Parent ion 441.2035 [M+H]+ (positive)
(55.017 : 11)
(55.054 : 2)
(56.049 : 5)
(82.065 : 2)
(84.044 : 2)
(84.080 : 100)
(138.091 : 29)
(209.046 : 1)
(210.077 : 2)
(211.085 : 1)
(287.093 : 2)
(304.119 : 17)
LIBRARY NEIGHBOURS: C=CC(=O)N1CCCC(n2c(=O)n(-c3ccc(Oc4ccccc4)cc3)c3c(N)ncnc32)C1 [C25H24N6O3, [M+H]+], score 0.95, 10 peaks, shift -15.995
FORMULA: C25H24N6O2
FRAGMENTS: 304.119 C17H14N5O+, 138.091 C8H12NO+, 84.080 C5H10N+, 56.049 C3H6N+, 55.017 C3H3O+
CLASS: Benzenoids > Benzene and substituted derivatives > Diphenylethers
GROUPS: amide, benzene ring, piperidine, pyrazole, pyrimidine
SMILES: n1cnc(N)c2c(-c3ccc(Oc4ccccc4)cc3)nn(C3CCCN(C(=O)C=C)C3)c12
NAME: Ibrutinib
INSTRUMENT: Orbitrap ID-X
COLLISION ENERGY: NCE 60
